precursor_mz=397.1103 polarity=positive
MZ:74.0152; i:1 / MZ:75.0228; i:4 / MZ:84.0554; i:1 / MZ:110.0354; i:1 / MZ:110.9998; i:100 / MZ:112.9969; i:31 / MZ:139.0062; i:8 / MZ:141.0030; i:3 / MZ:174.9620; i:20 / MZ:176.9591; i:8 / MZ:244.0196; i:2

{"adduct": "[M+H]+", "candidate_formulas": "C17H21ClN4O3S (+1.9 ppm), C14H20Cl2F2N6O (-3.4 ppm), C18H14ClFN8 (+4.1 ppm), C23H18F2O2S (+8.8 ppm); 199 CHNOPSFCl formulas within 10 ppm", "formula": "C17H21ClN4O3S", "fragments": "174.9620 C6H4ClO2S+; 110.9998 C6H4Cl+; 75.0228 C6H3+", "groups": "amide; sulfonamide; benzene ring; pyrrolidine; pyrazole; aryl chloride", "smiles": "CC(C)n1nccc1NC(=O)C1CCCN1S(=O)(=O)c1ccc(Cl)cc1", "instrument": "Bruker timsTOF Pro 2", "collision_energy": "60 eV", "ccs": "190.9"}
